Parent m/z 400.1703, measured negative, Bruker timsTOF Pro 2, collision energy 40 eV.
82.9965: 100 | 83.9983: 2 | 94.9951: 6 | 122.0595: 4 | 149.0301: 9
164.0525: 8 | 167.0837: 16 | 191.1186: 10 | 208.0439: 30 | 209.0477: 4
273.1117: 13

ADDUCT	[M-H]-
FORMULA	C21H27N3O3S
FRAGMENTS	273.1117 C14H15N3O3-; 208.0439 C10H10NO2S-; 191.1186 C11H15N2O-; 167.0837 C8H11N2O2-; 164.0525 C9H10NS-; 149.0301 C8H7NS-; 94.9951 C5H3S-; 82.9965 C4H3S-
RDBE	10
SMILES	COc1cccc(N2CCN(C(=O)C(NC(=O)c3cccs3)C(C)C)CC2)c1
